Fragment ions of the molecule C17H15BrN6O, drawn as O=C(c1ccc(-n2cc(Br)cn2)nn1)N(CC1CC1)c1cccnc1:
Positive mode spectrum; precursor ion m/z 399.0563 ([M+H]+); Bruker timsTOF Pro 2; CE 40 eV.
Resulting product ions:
mz 96.0454 abund 0.06 | mz 121.0405 abund 0.91 | mz 171.9511 abund 0.03 | mz 224.9777 abund 1.00 | mz 250.9564 abund 0.03 | mz 279.0254 abund 0.02 | mz 345.0102 abund 0.16
CCS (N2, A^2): 193.4
